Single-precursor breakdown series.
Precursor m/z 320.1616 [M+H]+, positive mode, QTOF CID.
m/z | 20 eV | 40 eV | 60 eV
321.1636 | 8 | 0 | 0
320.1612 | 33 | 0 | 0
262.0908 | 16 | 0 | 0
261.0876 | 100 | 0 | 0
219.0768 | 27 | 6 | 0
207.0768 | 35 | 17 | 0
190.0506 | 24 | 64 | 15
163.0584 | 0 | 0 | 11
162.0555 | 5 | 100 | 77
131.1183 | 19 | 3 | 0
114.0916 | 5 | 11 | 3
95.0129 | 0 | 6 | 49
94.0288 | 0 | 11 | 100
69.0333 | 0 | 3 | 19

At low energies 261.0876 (C13H13N2O4+) dominates the spectrum; 94.0288 (C5H4NO+) does so at high energies.
{"formula": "C16H21N3O4", "smiles": "CCCNC(=O)CCNC(=O)Cc1nc(-c2ccco2)oc1C", "name": "3-{2-[2-(furan-2-yl)-5-methyl-1,3-oxazol-4-yl]acetamido}-N-propylpropanamide"}
